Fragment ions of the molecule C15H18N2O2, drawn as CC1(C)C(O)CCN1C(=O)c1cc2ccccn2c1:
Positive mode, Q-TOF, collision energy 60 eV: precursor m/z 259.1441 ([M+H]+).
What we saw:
strong (>30%): 116.050 [C8H6N+] 89.039
medium (5-30%): 144.045 [C9H6NO+]
weak (<5%): 118.065 [C8H8N+] 79.056 [C6H7+] 91.055
